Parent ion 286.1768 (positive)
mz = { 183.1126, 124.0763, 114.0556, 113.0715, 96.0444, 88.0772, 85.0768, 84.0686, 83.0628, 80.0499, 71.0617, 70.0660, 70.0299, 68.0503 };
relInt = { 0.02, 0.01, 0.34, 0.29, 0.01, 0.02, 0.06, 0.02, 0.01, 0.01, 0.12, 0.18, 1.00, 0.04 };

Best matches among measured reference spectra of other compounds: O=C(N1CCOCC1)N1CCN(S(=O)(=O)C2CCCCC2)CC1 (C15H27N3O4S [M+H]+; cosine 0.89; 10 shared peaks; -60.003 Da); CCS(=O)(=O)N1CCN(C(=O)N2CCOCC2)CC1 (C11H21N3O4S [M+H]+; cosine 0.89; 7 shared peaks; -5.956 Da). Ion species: [M+H]+. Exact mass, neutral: 285.1689. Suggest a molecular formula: C13H23N3O4. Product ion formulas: 114.0556 C5H8NO2+, 113.0715 C5H9N2O+, 71.0617 C3H7N2+, 70.0660 C4H8N+, 70.0299 C3H4NO+. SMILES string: COCCC(=O)N1CCN(C(=O)N2CCOCC2)CC1. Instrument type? Bruker timsTOF Pro 2. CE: 60 eV. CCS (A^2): 165.2.
